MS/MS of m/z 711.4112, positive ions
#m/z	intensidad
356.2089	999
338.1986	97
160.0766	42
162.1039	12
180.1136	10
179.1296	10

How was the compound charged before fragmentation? [2M+H]+. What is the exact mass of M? 355.2008. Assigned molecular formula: C19H25N5O2. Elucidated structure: Cc1ccc(C(=O)NCC2CC(c3nncn3C)CC2O)c(C2CC2)n1. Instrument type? Bruker timsTOF Pro 2. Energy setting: 40 eV. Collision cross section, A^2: 261.0.
